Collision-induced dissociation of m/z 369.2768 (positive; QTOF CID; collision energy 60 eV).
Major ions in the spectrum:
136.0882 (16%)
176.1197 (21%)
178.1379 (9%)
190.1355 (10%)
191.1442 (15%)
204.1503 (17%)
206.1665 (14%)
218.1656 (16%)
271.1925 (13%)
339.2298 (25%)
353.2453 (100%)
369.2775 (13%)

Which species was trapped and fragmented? [M+H]+. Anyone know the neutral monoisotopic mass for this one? 368.2688. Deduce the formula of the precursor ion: C21H33N6+. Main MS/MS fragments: 353.2453 C20H29N6+; 339.2298 C19H27N6+; 218.1656 C13H20N3+; 204.1503 C12H18N3+; 176.1197 C10H14N3+. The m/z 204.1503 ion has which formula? C12H18N3+. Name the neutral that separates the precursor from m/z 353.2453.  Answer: CH4. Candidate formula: C21H32N6. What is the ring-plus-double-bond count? 9. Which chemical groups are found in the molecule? aniline nitrogen, piperidine, pyrimidine. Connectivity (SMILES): CC(C)c1nc(N2CCC(c3nncn3C3CC3)CC2)cc(C(C)(C)C)n1.
